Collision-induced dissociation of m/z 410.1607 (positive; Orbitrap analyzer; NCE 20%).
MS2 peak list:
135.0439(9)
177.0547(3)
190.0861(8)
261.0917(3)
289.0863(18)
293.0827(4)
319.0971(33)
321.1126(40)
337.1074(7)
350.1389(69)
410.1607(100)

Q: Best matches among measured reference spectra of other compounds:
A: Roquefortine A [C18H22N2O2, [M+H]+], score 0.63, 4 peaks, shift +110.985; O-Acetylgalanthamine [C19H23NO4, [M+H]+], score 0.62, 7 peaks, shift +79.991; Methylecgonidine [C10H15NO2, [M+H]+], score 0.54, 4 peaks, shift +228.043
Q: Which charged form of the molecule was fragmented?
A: [M+H]+
Q: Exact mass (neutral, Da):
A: 409.1525
Q: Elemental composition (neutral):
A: C23H23NO6
Q: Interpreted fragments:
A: 350.1389 C21H20NO4+, 321.1126 C20H17O4+, 319.0971 C20H15O4+
Q: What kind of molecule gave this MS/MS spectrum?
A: Benzophenanthridine alkaloids / Hexahydrobenzophenanthridine alkaloids
Q: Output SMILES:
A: CC(=O)OC1Cc2cc3c(cc2C2N(C)Cc4c(ccc5c4OCO5)C12C)OCO3
Q: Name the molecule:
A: Acetylcorynoline
Q: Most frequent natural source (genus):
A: Corydalis
